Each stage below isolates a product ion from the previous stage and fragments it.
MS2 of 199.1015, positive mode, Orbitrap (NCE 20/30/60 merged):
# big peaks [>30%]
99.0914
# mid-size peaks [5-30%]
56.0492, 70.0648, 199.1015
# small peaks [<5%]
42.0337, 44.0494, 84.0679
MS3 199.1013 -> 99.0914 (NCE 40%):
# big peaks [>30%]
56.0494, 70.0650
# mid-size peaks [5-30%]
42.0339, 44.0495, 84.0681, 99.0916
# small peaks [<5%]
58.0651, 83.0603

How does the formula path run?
C8H15N4S+ -(C3H4N2S)-> C5H11N2+
Q: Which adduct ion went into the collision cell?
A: [M+H]+
Q: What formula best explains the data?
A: C8H14N4S
Q: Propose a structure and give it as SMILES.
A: c1(C)nnc(CN2CCNCC2)s1
Q: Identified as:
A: 1-[(5-METHYL-1,3,4-THIADIAZOL-2-YL)METHYL]PIPERAZINE
